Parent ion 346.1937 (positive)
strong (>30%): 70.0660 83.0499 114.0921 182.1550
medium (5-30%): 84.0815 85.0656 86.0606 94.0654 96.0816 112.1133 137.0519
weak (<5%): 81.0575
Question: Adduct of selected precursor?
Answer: [M+H]+
Question: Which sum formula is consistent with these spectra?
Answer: C19H24FN3O2
Question: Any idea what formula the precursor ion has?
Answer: C19H25FN3O2+
Question: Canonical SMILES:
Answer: Fc1ccccc1-c1noc(CN(CC2CCCO2)C2CCCC2)n1
Question: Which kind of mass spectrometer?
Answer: Bruker timsTOF Pro 2
Question: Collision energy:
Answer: 60 eV
Question: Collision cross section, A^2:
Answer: 183.3
